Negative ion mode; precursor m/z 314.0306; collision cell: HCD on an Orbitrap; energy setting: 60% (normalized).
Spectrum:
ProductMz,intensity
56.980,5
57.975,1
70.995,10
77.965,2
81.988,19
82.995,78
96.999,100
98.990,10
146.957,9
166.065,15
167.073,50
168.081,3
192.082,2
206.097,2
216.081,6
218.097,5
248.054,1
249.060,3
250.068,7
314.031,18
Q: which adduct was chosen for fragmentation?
[M-H]-
Monoisotopic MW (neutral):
315.0388
Identify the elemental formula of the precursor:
C16H12NO2S2-
Dominant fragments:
167.073 C12H9N-; 166.065 C12H8N-; 146.957 C4H3O2S2-; 82.995 C4H3S-; 81.988 C4H2S-
Calculated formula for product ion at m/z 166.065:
C12H8N-
Q: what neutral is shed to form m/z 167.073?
C4H3O2S2
What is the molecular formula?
C16H13NO2S2
Rings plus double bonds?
11
What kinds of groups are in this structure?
aniline nitrogen, sulfonamide, benzene ring, thiophene
In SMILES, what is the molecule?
O=S(=O)(Nc1ccc(-c2ccccc2)cc1)c1cccs1
